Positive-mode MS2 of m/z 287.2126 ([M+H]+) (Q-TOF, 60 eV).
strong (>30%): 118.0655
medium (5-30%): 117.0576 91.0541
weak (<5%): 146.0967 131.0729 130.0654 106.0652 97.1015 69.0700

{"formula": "C18H26N2O", "smiles": "O=C(CC1CCCCC1)NCCC1CNc2ccccc21"}
